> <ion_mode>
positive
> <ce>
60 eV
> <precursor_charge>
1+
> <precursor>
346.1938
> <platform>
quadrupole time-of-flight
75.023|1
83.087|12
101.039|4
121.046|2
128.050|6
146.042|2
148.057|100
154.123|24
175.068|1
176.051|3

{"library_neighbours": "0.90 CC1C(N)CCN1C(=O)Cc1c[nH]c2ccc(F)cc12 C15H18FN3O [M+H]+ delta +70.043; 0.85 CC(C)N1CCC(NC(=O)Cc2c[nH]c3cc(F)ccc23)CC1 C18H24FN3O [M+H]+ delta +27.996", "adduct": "[M+H]+", "formula": "C19H24FN3O2", "fragments": "154.123 C9H16NO+; 148.057 C9H7FN+; 128.050 C9H6N+; 101.039 C8H5+; 83.087 C6H11+", "groups": "amide, benzene ring, indole, aryl fluoride", "name": "N-[2-(cyclohexylformamido)ethyl]-2-(6-fluoro-1H-indol-3-yl)acetamide", "smiles": "O=C(Cc1c[nH]c2cc(F)ccc12)NCCNC(=O)C1CCCCC1"}
